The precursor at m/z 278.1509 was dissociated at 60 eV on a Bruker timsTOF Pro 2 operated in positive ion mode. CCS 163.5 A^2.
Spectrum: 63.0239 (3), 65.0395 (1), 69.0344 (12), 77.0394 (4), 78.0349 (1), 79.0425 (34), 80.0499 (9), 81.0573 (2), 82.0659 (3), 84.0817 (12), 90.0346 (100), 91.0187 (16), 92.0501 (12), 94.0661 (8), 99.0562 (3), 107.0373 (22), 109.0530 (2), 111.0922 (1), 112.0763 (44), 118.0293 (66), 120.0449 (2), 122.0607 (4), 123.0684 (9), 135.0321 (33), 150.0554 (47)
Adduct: [M+H]+
Formula: C14H19N3O3
Smiles: COc1ccc(CC(=O)NCCN2CCCC2=O)nc1
